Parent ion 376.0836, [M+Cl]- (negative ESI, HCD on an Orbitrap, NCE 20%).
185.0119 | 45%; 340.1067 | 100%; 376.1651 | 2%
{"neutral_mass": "341.1142", "candidate_formulas": "C15H20ClN3O4 (-0.1 ppm), C13H22ClF2N3OS (+0.5 ppm), C12H22F2N3O2PS (+1.0 ppm), C17H11N9 (+1.3 ppm), C15H26Cl2FNS (-1.5 ppm); 29 CHNOPSFCl formulas within 5 ppm", "formula": "C15H20ClN3O4", "neutral_losses": "ClH (hydrogen chloride) to 340.1067", "smiles": "COC(=O)c1ncc(NC(=O)NCC2CCCC(C)O2)cc1Cl"}
